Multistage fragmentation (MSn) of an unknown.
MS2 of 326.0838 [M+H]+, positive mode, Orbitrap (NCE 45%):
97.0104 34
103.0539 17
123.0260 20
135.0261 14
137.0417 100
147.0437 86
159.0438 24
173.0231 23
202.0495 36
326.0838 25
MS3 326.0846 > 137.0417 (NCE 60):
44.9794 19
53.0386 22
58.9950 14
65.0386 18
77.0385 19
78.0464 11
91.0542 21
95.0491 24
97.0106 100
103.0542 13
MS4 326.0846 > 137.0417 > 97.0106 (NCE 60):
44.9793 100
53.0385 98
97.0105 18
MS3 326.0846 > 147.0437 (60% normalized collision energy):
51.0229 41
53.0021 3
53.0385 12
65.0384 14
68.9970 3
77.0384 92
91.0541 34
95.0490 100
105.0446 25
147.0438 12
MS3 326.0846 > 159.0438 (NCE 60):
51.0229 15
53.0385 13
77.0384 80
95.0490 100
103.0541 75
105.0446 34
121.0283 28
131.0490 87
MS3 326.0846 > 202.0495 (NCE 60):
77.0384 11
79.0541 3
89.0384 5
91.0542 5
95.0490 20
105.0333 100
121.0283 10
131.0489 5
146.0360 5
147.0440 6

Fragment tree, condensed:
C18H16NO3S+ -(C10H7NO3)-> C8H9S+ -(C3H4)-> C5H5S+
C18H16NO3S+ -(C9H9NOS)-> C9H7O2+
C18H16NO3S+ -(C7H8S)-> C11H8NO3+
{"formula": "C18H15NO3S", "smiles": "C1C(c2cccs2)CCN1C(=O)c1cc(=O)c2ccccc2o1"}
